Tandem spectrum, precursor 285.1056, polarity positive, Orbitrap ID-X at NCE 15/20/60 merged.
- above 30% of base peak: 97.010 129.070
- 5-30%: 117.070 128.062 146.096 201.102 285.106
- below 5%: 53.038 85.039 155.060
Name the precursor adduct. [M+H-H2O]+
Best-fit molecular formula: C16H18N2O2S
Note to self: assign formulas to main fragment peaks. 146.096 C10H12N+; 129.070 C10H9+; 97.010 C5H5S+
Functional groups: alcohol, urea, benzene ring, thiophene
Molecular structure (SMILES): O=C(NCc1cccs1)NCC1(O)CCc2ccccc21
